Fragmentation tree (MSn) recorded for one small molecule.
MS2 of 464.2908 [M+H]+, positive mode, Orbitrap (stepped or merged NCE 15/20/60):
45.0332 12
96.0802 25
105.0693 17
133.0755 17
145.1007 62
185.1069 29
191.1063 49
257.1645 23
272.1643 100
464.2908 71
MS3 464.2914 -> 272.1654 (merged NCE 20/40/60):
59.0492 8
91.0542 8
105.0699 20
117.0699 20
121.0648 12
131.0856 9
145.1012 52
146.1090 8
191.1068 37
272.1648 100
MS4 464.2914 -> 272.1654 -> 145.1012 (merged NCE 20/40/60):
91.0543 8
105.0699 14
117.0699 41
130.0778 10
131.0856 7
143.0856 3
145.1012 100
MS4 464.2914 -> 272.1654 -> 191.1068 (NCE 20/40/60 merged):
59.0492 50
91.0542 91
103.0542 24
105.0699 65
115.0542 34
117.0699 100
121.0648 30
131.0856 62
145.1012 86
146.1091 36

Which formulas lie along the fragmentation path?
C28H38N3O3+ -(C11H16N2O)-> C17H22NO2+ -(C6H9NO2)-> C11H13+
C28H38N3O3+ -(C11H16N2O)-> C17H22NO2+ -(C5H7N)-> C12H15O2+
FORMULA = C28H37N3O3
CLASS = Benzimidazoles
SMILES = CCOCCn1c(C2CCN(CCc3ccc(C(C)(C)C(=O)O)cc3)CC2)nc2ccccc21
NAME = Bilastine
